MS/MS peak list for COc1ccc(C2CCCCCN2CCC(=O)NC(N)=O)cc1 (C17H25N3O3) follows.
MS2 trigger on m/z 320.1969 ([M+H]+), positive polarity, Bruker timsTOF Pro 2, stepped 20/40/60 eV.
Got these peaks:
(91.0544 9);(121.0651 86);(145.0651 11);(159.0804 8);(187.1120 9);(218.1544 34);(277.1907 6);(303.1708 100)
